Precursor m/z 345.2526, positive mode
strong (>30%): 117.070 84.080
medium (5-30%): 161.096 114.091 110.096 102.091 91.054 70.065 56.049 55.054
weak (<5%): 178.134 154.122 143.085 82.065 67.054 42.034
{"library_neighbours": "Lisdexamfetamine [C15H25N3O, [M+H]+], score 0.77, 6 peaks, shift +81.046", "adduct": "[M+H]+", "neutral_mass": "344.2464", "candidate_formulas": "C16H33ClN6 (-0.6 ppm), C21H32N2O2 (-3.1 ppm), C17H28N8 (+4.7 ppm); 7 CHNOPSFCl formulas within 5 ppm", "formula": "C21H32N2O2", "fragments": "117.070 C9H9+; 91.054 C7H7+; 84.080 C5H10N+; 56.049 C3H6N+; 55.054 C4H7+", "diagnostic_ions": "91.054 = benzyl/tropylium, 84.080 = tetrahydropyridinium (piperidine type), 70.065 = pyrrolinium (proline/pyrrolidine immonium)", "name": "1-[4-(3-methoxypyrrolidin-1-yl)piperidin-1-yl]-5-phenylpentan-1-one", "smiles": "COC1CCN(C2CCN(C(=O)CCCCc3ccccc3)CC2)C1", "instrument": "Orbitrap ID-X", "collision_energy": "60% (normalized)"}
